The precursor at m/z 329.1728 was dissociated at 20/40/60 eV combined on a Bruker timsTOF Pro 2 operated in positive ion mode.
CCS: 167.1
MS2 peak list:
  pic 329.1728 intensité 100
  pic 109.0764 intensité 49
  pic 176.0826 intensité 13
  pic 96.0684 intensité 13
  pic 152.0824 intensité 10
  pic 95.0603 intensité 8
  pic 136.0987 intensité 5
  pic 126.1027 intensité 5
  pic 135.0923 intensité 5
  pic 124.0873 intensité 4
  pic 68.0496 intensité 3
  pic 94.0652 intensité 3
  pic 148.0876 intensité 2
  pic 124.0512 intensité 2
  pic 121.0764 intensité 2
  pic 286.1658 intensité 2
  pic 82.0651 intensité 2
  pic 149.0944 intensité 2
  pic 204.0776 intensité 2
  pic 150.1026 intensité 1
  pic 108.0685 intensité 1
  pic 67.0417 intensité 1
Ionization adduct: [M+H]+. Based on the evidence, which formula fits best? C16H20N6O2. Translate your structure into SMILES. c1(=O)cc2nc(C)c(CC(=O)NCCc3cncn3C)c(C)n2[nH]1.
